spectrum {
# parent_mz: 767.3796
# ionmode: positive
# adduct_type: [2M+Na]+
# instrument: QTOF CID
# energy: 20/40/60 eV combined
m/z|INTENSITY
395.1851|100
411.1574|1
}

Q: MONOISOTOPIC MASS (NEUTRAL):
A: 372.1950
Q: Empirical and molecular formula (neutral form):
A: C23H24N4O
Q: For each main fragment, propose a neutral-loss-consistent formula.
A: 395.1851 C23H24N4NaO+
